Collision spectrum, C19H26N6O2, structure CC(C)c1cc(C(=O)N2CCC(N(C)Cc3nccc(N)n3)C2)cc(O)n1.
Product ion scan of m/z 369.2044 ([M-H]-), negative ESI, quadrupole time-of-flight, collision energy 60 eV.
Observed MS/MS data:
# strong (above 30% of base peak)
107.0483; 108.0570; 231.1124
# medium (5-30%)
135.0670; 136.0765; 137.0837; 179.0815; 274.1592
